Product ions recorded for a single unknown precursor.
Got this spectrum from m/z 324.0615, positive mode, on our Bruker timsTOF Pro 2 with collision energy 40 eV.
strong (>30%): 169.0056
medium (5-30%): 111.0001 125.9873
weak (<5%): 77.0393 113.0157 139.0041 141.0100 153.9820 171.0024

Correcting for [M+H]+, the parent compound comes out at 324.0615 - 1.0073 = 323.0542 Da.
Considering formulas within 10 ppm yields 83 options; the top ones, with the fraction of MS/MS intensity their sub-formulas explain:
C13H13ClF3NO3 +1.9 ppm, 100%
C11H10ClN7O3 +2.7 ppm, 100%
C10H10N7O4P +3.2 ppm, 100%
C11H9F4N3O4 +4.0 ppm, 100%
Equally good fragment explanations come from C13H13ClF3NO3 and C11H10ClN7O3. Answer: C13H13ClF3NO3, with +1.9 ppm error and RDBE 6.
Peak-by-peak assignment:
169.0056 C8H6ClO2+, loss of C5H8F3NO
153.9820 C7H3ClO2+, loss of C6H11F3NO
125.9873 C6H3ClO+, loss of C7H11F3NO2
111.0001 C6H4Cl+, loss of C7H10F3NO3
These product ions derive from COc1ccc(Cl)cc1C(=O)N1CCC(O)(C(F)(F)F)C1, molecular formula C13H13ClF3NO3.
